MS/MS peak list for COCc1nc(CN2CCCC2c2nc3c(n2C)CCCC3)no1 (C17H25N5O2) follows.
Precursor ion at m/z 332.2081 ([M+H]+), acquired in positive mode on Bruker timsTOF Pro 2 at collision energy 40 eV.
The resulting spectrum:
MZ: 82.065 109.076 110.096 137.108 149.107 151.123 161.108 163.124 175.123 176.131 177.139 187.123 189.139 196.109 218.166
Abundance: 62 13 2 100 4 2 9 3 4 13 16 7 44 68 19
